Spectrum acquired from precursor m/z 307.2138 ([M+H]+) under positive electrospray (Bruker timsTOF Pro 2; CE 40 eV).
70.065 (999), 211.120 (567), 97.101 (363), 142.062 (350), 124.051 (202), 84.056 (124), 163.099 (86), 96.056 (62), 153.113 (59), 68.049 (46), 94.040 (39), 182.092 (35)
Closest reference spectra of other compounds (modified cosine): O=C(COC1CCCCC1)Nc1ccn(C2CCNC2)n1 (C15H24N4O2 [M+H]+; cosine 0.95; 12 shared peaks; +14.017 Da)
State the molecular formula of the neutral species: C16H26N4O2
Calculated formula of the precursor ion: C16H27N4O2+
Best-matching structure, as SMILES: CC1CCCCC1OCC(=O)Nc1ccn(C2CCNC2)n1
